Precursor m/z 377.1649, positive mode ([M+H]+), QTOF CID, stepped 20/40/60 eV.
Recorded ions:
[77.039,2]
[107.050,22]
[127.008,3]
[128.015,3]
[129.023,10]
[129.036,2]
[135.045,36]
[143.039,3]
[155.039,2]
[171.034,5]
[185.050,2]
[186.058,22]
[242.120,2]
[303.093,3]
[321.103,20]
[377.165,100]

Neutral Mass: 376.1569
Precursor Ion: C18H25N4O3S+
Fragments: 321.103 C14H17N4O3S+, 303.093 C14H15N4O2S+, 135.045 C8H7O2+, 107.050 C7H7O+
Neutral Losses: C4H8 (butene) to 321.103
Diagnostic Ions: 77.039 = phenyl
Formula: C18H24N4O3S
Rdbe: 9
Groups: carboxylic acid; aniline nitrogen; thioether; benzene ring; morpholine
Smiles: CC(C)Cn1c(SCc2ccc(C(=O)O)cc2)nnc1N1CCOCC1
